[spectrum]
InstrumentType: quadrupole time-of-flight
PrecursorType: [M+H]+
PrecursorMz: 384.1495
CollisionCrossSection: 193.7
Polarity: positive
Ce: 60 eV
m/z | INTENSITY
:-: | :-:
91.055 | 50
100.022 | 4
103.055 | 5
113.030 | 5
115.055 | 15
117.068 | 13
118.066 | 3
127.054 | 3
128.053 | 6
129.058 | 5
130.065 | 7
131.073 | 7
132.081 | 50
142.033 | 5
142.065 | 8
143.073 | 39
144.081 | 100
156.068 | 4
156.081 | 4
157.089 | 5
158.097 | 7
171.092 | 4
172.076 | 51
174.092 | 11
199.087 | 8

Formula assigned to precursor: C19H22N5O2S+
Annotate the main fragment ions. 156.068 C10H8N2+, 142.033 C6H8NOS+, 128.053 C6H10NS+, 113.030 C5H7NS+, 100.022 C4H6NS+, 91.055 C7H7+
Empirical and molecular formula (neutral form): C19H21N5O2S
Count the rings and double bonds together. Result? 12
Give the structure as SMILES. Cc1ccc(-n2nnc(C(=O)N3CCOCC3c3nc(C)cs3)c2C)cc1
